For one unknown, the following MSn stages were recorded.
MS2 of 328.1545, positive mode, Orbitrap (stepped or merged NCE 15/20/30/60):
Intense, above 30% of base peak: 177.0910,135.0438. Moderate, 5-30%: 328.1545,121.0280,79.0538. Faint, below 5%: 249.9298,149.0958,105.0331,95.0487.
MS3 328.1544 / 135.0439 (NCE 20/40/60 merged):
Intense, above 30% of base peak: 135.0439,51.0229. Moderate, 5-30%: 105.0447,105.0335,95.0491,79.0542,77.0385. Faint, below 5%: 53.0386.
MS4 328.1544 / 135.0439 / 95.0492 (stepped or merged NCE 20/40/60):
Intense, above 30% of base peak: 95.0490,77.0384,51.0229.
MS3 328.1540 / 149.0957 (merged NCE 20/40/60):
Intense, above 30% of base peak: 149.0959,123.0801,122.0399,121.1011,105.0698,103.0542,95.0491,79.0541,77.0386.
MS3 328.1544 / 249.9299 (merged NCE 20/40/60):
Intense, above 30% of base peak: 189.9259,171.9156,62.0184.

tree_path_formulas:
C19H22NO4+, minus C11H15NO2 gives C8H7O2+, minus C2O gives C6H7O+
C19H22NO4+, minus C9H9NO3 gives C10H13O+
1. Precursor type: [M+H]+
2. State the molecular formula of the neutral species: C19H21NO4
3. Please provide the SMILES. CCCCOc1ccc(C(=O)NCc2ccc3c(c2)OCO3)cc1
